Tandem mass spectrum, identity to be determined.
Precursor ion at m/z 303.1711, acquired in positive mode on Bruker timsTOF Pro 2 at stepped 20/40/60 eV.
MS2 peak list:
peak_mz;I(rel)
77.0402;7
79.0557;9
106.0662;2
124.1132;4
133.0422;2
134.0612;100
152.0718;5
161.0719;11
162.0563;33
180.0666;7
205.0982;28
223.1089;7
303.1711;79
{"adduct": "[M+H]+", "formula": "C17H22N2O3", "groups": "amide, pyridine", "smiles": "O=C(c1cc2c(cn1)OCCC2)N1CCOCC2(CCC2)C1"}
